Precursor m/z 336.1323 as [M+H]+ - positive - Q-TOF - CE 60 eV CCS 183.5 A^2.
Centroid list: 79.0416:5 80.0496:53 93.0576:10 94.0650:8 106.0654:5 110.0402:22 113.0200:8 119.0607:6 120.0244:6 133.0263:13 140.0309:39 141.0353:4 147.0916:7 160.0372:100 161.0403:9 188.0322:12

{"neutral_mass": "335.1245", "fragments": "188.0322 C8H5F3NO+; 160.0372 C7H5F3N+; 147.0916 C9H11N2+; 140.0309 C7H4F2N+; 119.0607 C7H7N2+; 94.0650 C6H8N+; 93.0576 C6H7N+; 80.0496 C5H6N+", "formula": "C17H16F3N3O", "groups": "amide, pyridine, pyrrolidine, trifluoromethyl", "smiles": "c1(C2CCCN2C(=O)c2ccc(C(F)(F)F)nc2C)ccncc1"}
